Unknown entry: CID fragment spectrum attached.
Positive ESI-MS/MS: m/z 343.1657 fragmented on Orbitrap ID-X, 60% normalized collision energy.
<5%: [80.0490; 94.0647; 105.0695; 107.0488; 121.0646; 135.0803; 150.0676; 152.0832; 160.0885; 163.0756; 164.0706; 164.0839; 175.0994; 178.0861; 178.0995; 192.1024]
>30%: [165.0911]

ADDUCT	[M+H]+
FORMULA	C19H22N2O4
GROUPS	carboxylic acid, methoxy, tertiary amine, benzene ring, pyridine
SMILES	COc1cc2c(cc1OC)CCN(C(C(=O)O)c1cccnc1)CC2
